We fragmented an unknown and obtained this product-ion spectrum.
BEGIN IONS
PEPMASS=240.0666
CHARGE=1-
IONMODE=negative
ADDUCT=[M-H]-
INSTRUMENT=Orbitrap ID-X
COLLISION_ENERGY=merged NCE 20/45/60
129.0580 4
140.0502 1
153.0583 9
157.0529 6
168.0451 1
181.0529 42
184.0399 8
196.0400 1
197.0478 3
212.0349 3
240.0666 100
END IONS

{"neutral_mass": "241.0739", "precursor_ion": "C14H10NO3-", "fragments": "181.0529 C12H7NO-, 153.0583 C11H7N-", "formula": "C14H11NO3", "rdbe": "10", "class": "Organoheterocyclic compounds > Indoles and derivatives", "np_class": "Alkaloids > Tryptophan alkaloids", "groups": "ester, phenol, methoxy, benzene ring, indole", "name": "Clausine E", "smiles": "COC(=O)c1cc(O)c2[nH]c3ccccc3c2c1", "reported_from": "Clausena excavata, Clausena anisata, Clausena harmandiana and 1 more"}
